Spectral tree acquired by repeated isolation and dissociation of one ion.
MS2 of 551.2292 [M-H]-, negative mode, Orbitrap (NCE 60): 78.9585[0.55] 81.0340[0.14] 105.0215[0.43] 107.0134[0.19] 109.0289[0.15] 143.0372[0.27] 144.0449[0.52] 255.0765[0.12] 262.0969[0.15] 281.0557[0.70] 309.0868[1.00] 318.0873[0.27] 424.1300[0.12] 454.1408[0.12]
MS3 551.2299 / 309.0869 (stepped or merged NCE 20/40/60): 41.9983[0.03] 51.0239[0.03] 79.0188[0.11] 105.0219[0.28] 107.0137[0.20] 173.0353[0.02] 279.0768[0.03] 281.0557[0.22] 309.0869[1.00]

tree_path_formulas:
C32H31N4O5-, minus C15H18N2O gives C17H13N2O4-
formula	C32H32N4O5
smiles	Cc1ccc(NC(=O)c2ccc3c(c2)OCCO3)cc1NC(=O)c1ccc2nc(OCCN3CCCC3)ccc2c1
